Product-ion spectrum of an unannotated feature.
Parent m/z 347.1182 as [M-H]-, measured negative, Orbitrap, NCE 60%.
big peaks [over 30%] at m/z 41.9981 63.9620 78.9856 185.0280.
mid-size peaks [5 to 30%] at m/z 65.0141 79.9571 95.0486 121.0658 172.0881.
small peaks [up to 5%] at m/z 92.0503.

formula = C16H20N4O3S
smiles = Cc1cc(NC(=O)NC2(C)CCS(=O)(=O)C2)nn1-c1ccccc1
